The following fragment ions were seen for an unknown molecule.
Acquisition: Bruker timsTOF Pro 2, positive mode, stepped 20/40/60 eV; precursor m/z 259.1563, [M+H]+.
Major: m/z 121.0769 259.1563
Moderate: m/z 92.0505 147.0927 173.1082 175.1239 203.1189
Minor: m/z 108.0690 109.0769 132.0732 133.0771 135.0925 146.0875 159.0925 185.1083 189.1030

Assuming [M+H]+, subtracting the adduct gives 259.1563 - 1.0073 = 258.1490 Da for the neutral.
Formula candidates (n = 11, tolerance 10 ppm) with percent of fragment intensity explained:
C11H19FN4O2 -0.7 ppm, 48%
C12H23N2O2P -2.7 ppm, 48%
C14H18N4O +3.7 ppm, 96%
C11H22N4OS -9.3 ppm, 50%
C7H15FN10 +9.7 ppm, 84%
Fragment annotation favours C14H18N4O, with a +3.7 ppm error and RDBE of 8.
Product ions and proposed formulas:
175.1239 C11H15N2+, loss of C3H4N2O
173.1082 C11H13N2+, loss of C3H6N2O
147.0927 C9H11N2+, loss of C5H8N2O
133.0771 C8H9N2+, loss of C6H10N2O
121.0769 C7H9N2+, loss of C7H10N2O
92.0505 C6H6N+, loss of C8H13N3O
These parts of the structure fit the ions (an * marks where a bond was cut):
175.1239 *C1CCN(c2cccc(C)n2)CC1
173.1082 *C1CCN(c2cccc(C)n2)CC1
92.0505 *c1cccc(C)n1
It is 2-methyl-6-[4-(3-methyl-1,2,4-oxadiazol-5-yl)piperidin-1-yl]pyridine, C14H18N4O; SMILES string c1ccc(C)nc1N1CCC(c2nc(C)no2)CC1.
